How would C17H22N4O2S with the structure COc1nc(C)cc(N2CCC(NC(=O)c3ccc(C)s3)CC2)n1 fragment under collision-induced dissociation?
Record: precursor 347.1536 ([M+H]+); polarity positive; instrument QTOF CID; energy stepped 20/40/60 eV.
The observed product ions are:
**s [30-100%]** 347.1553 [C17H23N4O2S+]; 125.0060 [C6H5OS+]
**m [5-30%]** 152.0822 [C7H10N3O+]; 123.0557 [C6H7N2O+]; 206.1292 [C11H16N3O+]
**w [0-5%]** 178.0979 [C9H12N3O+]; 97.0112 [C5H5S+]
Collision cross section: 188.9
